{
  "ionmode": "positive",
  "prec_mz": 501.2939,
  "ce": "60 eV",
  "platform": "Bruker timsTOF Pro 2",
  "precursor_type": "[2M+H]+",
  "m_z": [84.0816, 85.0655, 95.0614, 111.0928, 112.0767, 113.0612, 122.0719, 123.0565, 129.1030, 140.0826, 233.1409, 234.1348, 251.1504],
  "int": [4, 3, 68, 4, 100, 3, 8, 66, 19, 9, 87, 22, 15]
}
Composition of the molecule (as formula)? C12H18N4O2
Can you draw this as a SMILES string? Cc1cc(CC(=O)NC2CCC(=O)NC2C)n[nH]1
